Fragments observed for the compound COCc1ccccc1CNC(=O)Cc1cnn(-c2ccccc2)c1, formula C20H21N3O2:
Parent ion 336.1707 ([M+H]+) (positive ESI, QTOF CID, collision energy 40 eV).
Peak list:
120.0813,100 [C8H10N+] 157.0766,85 [C10H9N2+] 93.0703,14 [C7H9+] 105.0703,11 [C8H9+] 259.1235,11 245.1079,8
CCS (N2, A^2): 185.2
